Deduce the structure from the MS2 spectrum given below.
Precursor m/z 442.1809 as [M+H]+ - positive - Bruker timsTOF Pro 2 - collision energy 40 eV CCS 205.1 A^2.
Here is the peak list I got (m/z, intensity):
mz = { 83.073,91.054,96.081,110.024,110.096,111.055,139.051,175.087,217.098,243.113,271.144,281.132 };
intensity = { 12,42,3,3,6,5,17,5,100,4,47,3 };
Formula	C23H27N3O4S
Smiles	C(c1ccccc1)N1C(=O)CC(N2CCC(NS(=O)(=O)c3cccc(C)c3)CC2)C1=O
Name	N-[1-(1-benzyl-2,5-dioxopyrrolidin-3-yl)piperidin-4-yl]-3-methylbenzene-1-sulfonamide
